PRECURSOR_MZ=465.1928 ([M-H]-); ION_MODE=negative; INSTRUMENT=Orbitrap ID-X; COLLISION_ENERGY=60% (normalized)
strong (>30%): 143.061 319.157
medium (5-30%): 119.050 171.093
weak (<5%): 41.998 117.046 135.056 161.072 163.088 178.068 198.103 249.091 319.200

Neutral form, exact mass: 466.2005. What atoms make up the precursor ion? C28H25N4O3-. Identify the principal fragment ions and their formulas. 319.157 C19H19N4O-, 171.093 C11H11N2-, 161.072 C9H9N2O-, 143.061 C9H7N2-, 119.050 C8H7O-, 41.998 CNO-. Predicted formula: C28H26N4O3. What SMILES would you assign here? O=C(Nc1cccc(C(=O)N2CCC(c3c[nH]c4ncccc34)CC2)c1)C1Cc2ccccc2O1.
